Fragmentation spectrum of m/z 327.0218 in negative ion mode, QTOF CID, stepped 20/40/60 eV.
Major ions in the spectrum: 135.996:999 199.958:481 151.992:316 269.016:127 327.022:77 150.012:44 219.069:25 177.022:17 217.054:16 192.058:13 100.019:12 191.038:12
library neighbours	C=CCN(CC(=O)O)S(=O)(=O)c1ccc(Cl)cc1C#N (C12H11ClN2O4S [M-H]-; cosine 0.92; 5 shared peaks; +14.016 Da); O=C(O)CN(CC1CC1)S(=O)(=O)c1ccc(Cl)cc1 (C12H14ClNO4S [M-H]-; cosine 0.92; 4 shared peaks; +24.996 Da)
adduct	[M-H]-
candidate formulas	C13H13ClN2O4S (+1.9 ppm), C11H4N8O5 (-4.2 ppm), C8H13ClF4N2O3S (+5.9 ppm), C11H12ClF3N2O2S (+9.3 ppm); 115 CHNOPSFCl formulas within 10 ppm
formula	C13H13ClN2O4S
fragments	269.016 C11H10ClN2O2S-; 199.958 C7H3ClNO2S-; 135.996 C7H3ClN-
smiles	C1(N(CC(=O)O)S(=O)(=O)c2ccc(Cl)cc2C#N)CCC1
